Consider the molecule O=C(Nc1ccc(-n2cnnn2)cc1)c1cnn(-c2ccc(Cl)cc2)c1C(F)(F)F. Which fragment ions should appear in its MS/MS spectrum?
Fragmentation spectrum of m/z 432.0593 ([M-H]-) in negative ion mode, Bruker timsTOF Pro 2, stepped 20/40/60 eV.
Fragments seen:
126.0118, 222 / 132.0567, 219 / 158.0366, 1000 / 175.0071, 591 "C9H4ClN2-" / 217.9995, 271 / 245.0100, 844 "C10H5ClF3N2-" / 404.0536, 864 / 432.0597, 504 "C18H10ClF3N7O-"
Ion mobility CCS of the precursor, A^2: 201.1
